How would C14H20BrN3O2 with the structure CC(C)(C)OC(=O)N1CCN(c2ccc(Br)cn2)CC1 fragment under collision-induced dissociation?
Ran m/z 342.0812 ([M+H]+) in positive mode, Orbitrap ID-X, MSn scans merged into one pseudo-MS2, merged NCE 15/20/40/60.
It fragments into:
44.0495=3 [C2H6N+]  57.0698=12 [C4H9+]  70.0651=3 [C4H8N+]  76.0181=4 [C5H2N+]  93.0573=3 [C6H7N+]  119.0603=13 [C7H7N2+]  120.0682=5 [C7H8N2+]  155.9443=9 [C5H3BrN+]  171.9757=4  172.9710=2 [C5H6BrN2+]  173.9550=14  196.9710=2 [C7H6BrN2+]  198.9866=100 [C7H8BrN2+]  225.0024=3 [C9H10BrN2+]  242.0288=87 [C9H13BrN3+]  286.0190=64 [C10H13BrN3O2+]
